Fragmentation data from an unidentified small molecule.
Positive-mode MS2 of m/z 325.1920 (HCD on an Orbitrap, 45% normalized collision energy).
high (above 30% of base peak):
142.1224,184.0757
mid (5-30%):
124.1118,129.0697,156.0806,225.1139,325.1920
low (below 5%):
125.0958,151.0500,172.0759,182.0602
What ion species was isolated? [M+H]+. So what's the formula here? C20H24N2O2. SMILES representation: CCC1(CO)CCN(C(=O)c2cncc(-c3ccccc3)c2)CC1.
